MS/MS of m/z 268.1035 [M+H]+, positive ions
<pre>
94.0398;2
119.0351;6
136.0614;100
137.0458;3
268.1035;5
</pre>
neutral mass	267.0968
candidate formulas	C8H15F2N5OS (-1.2 ppm), C10H13N5O4 (-2.0 ppm), C5H13F4N5O3 (+2.9 ppm), C11H14FN5S (+3.1 ppm), C10H19ClFN3S (-3.7 ppm); 9 CHNOPSFCl formulas within 5 ppm
formula	C10H13N5O4
precursor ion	C10H14N5O4+
fragments	136.0614 C5H6N5+; 119.0351 C5H3N4+
neutral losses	C5H8O4 (an anhydropentose) to 136.0614
diagnostic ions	136.0614 = protonated adenine
smiles	Nc1ncnc2c1ncn2C1OC(CO)C(O)C1O
reported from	Crocus sativus, Ophiocordyceps sinensis, Panax ginseng, among others
instrument	Orbitrap ID-X
collision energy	stepped or merged NCE 20/30/60
